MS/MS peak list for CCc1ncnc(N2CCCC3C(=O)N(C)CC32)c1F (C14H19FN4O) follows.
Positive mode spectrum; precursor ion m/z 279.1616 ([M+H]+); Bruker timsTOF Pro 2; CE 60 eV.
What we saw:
96.045 45 = C5H6NO+
97.053 53
110.061 40 = C6H8NO+
112.044 46 = C5H5FN2+
125.052 55 = C6H6FN2+
126.060 100 = C6H7FN2+
127.055 70
154.078 41 = C7H9FN3+
Collision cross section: 165.1
